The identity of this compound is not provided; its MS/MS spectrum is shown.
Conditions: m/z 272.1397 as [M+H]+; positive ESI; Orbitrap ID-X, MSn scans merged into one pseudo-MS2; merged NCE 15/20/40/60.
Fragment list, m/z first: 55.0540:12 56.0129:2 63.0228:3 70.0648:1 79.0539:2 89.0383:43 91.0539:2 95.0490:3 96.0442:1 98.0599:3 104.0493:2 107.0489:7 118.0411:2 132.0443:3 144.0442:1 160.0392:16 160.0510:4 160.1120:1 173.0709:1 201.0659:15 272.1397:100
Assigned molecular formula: C15H17N3O2. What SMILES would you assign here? Cc1nnc(Cc2ccc(C(=O)N3CCCC3)cc2)o1.
